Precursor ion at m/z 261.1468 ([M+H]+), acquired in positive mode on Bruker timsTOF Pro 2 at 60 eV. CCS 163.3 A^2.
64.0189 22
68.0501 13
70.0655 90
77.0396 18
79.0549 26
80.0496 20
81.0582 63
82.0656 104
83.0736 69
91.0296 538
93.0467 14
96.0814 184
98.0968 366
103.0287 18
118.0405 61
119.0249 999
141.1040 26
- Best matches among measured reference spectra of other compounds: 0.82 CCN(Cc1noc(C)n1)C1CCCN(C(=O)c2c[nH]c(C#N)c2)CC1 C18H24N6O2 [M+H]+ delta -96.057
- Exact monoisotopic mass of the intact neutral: 260.1386
- Formula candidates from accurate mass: C10H21N4O2P (-2.6 ppm), C11H21ClN4O (-3.3 ppm), C12H16N6O (+3.7 ppm), C7H16F4N6 (+8.7 ppm); 14 CHNOPSFCl formulas within 10 ppm
- What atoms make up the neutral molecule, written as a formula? C12H16N6O
- Total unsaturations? 8
- What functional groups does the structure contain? amide; tertiary amine; pyridine; piperidine
- Propose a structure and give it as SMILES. CN1CCC(NC(=O)c2ccc3[nH]nnc3n2)CC1
